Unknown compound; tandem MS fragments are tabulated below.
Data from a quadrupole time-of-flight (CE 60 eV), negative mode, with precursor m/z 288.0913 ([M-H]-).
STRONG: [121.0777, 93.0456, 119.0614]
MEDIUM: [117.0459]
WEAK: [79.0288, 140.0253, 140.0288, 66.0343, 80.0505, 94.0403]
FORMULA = C15H16ClN3O
SMILES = Cc1ccc(NC(=O)c2[nH]nc3c2CCCC3)cc1Cl
